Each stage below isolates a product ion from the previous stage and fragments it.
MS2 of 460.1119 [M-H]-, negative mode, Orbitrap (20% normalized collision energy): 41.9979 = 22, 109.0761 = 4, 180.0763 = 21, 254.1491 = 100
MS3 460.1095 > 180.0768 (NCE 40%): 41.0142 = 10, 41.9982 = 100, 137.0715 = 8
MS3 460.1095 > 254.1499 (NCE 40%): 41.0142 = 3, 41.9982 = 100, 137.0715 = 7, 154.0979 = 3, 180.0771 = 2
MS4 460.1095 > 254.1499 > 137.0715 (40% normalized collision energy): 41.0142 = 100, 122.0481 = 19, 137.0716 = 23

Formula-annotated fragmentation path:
C19H24ClFN3O5S- -(C11H14ClFO3S)-> C8H10N3O2-
C19H24ClFN3O5S- -(C7H4ClFO2S)-> C12H20N3O3- -(C5H11NO2)-> C7H9N2O-
formula: C19H25ClFN3O5S
smiles: C(c1c(F)cccc1Cl)S(=O)(=O)c1nnc(C(NC(=O)OC(C)(C)C)C(C)CC)o1
